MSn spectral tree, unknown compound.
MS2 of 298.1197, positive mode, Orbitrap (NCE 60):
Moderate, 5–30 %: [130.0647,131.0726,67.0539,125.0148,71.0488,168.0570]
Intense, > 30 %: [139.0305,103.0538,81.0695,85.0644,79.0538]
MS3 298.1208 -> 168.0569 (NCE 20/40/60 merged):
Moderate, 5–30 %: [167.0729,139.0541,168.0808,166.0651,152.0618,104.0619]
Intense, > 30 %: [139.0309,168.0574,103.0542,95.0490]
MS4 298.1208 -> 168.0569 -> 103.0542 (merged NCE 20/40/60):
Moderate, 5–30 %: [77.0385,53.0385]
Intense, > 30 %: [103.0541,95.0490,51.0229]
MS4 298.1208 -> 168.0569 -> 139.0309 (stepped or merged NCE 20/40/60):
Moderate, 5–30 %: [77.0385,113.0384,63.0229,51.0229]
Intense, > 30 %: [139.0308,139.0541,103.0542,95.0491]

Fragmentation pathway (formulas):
C15H21ClNO3+ -(C6H10O3)-> C9H11ClN+ -(CH4ClN)-> C8H7+
C15H21ClNO3+ -(C6H10O3)-> C9H11ClN+ -(CH3N)-> C8H8Cl+
- Precursor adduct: [M+H]+
- Elemental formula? C15H20ClNO3
- Connectivity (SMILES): O=C(O)CC1CCN(CC(O)c2cccc(Cl)c2)CC1
